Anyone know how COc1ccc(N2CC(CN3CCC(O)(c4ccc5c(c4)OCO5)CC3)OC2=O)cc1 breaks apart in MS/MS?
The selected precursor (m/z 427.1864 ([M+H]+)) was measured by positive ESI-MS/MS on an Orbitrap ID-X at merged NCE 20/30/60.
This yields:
# Product m/z | intensity
427.1880 | 23
235.1082 | 100
218.1181 | 25
150.0915 | 88
147.0442 | 22
136.0757 | 17
70.0650 | 57
44.0495 | 66
